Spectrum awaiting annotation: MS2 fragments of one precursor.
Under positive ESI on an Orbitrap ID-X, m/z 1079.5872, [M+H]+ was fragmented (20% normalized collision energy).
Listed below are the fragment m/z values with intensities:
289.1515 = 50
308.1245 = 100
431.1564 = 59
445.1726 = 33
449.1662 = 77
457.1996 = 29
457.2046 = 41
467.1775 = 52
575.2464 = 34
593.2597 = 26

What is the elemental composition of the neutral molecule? C51H82N8O17. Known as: Pneumocandin A0. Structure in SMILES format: CCC(C)CC(C)CCCCCCCCC(=O)NC1CC(O)C(O)NC(=O)C2C(O)C(C)CN2C(=O)C(C(O)CC(N)=O)NC(=O)C(C(O)C(O)c2ccc(O)cc2)NC(=O)C2CC(O)CN2C(=O)C(C(C)O)NC1=O.
